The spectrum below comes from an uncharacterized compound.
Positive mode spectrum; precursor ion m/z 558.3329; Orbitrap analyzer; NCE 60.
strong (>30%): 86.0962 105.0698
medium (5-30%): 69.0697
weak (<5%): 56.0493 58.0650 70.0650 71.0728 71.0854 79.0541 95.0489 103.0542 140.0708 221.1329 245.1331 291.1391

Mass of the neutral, [M+H]+ basis: 558.3329 - 1.0073 = 557.3256 Da
Candidates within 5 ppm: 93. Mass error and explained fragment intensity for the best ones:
C34H43N3O4 +0.5 ppm, 100%
C27H43N9O2S -0.8 ppm, 100%
C31H44FN3O5 -1.6 ppm, 100%
C29H44ClN7O2 +2.0 ppm, 100%
NOTE: C34H43N3O4 and C27H43N9O2S tie on coverage -> reporting C34H43N3O4 (+0.5 ppm, RDBE 15)
Going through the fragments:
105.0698 C8H9+, loss of C26H35N3O4
86.0962 C5H12N+, loss of C29H32N2O4
69.0697 C5H9+, loss of C29H35N3O4
Cleaved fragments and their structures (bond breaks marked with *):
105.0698 *C(C)c1ccccc1
86.0962 *NC(*)C(C)(C)C
69.0697 *C(*)C(C)(C)C
Match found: C34H43N3O4 / Cc1cc(CCCC(CC(=O)NO)C(=O)NC(C(=O)NC(C)c2ccccc2)C(C)(C)C)ccc1-c1ccccc1
Predicted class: Organic acids and derivatives > Carboxylic acids and derivatives > Amino acids, peptides, and analogues
